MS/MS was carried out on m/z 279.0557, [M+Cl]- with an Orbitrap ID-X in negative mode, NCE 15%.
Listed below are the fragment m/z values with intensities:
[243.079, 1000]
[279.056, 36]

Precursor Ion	C11H9ClFN6-
Formula	C11H9FN6
Groups	aniline nitrogen; benzene ring; pyrazole; pyrimidine; aryl fluoride
Smiles	Nc1ncnc2n[nH]c(Nc3ccc(F)cc3)c12
